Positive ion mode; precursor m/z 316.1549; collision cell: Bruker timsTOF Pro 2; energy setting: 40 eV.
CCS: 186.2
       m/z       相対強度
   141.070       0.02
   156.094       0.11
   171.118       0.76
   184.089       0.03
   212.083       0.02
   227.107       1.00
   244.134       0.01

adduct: [M+H]+
neutral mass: 315.1471
precursor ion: C18H22NO4+
formula: C18H21NO4
rdbe: 9
groups: carboxylic acid; amide; benzene ring; furan
name: 3-{[5-(4-tert-butylphenyl)furan-2-yl]formamido}propanoic acid
smiles: CC(C)(C)c1ccc(-c2ccc(C(=O)NCCC(=O)O)o2)cc1
